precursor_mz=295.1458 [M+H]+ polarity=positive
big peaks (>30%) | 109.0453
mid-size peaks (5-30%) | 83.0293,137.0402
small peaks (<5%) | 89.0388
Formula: C15H19FN2O3
Fragments: 137.0402 C8H6FO+, 109.0453 C7H6F+, 89.0388 C7H5+
Diagnostic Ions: 109.0453 = fluorobenzyl
Rdbe: 7
Smiles: Cc1cc(C(=O)N2CCC(C)(NCC(=O)O)C2)ccc1F
Name: 2-{[1-(4-fluoro-3-methylbenzoyl)-3-methylpyrrolidin-3-yl]amino}acetic acid
Instrument: Bruker timsTOF Pro 2
Collision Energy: 60 eV
Ccs: 168.8
